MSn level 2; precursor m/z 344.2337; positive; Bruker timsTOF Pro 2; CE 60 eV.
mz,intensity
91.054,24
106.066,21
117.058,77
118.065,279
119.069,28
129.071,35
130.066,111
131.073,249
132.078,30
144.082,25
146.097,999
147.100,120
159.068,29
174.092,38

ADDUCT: [M+H]+
FORMULA: C20H29N3O2
SMILES: CCN(CC)C1CCN(C(=O)CN2C(=O)CCCc3ccccc32)C1
